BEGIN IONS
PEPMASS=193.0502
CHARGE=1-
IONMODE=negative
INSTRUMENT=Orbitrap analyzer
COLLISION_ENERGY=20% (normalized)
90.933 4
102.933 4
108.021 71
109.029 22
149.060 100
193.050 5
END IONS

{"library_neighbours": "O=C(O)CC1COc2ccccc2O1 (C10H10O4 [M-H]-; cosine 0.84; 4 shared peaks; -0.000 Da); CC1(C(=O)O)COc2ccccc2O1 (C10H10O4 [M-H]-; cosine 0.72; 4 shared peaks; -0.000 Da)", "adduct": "[M-H]-", "neutral_mass": "194.0579", "formula": "C10H10O4", "fragments": "149.060 C9H9O2-; 109.029 C6H5O2-; 108.021 C6H4O2-", "groups": "carboxylic acid, benzene ring", "smiles": "CC1Oc2ccccc2OC1C(=O)O"}
